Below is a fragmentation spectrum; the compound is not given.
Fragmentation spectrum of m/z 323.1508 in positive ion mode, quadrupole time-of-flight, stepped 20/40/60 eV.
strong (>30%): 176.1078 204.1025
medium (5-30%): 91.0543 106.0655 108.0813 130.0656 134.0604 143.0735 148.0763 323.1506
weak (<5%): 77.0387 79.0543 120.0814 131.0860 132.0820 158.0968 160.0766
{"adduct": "[M+H]+", "neutral_mass": "322.1430", "precursor_ion": "C18H19N4O2+", "fragments": "204.1025 C12H14NO2+; 176.1078 C11H14NO+; 148.0763 C9H10NO+; 134.0604 C8H8NO+; 130.0656 C9H8N+; 108.0813 C7H10N+; 106.0655 C7H8N+; 91.0543 C7H7+", "diagnostic_ions": "91.0543 = benzyl/tropylium", "formula": "C18H18N4O2", "rdbe": "12", "groups": "amide, aniline nitrogen, nitrile, benzene ring, pyridine", "smiles": "N#Cc1cccnc1NCc1cccc(NC(=O)C2CCCO2)c1"}
